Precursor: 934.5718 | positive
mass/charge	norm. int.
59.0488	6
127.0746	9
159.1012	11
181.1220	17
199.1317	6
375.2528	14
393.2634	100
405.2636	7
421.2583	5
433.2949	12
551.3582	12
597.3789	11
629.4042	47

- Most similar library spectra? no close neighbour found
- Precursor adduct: [M+NH4]+
- Give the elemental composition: C47H80O17
- What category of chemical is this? Organic oxygen compounds / Organooxygen compounds
- Key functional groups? carboxylic acid, alcohol, methoxy
- Write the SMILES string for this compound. COC1CC(OC2CC(C3OC(C)(O)C(C)CC3C)OC2C2(C)CCC(C3(C)CCC4(CC(O)C(C)C(C(C)C5OC(O)(CC(=O)O)C(C)C(OC)C5OC)O4)O3)O2)OC(C)C1OC
- Identify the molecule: Maduramicin
- MS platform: Orbitrap ID-X
- Which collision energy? 20% (normalized)
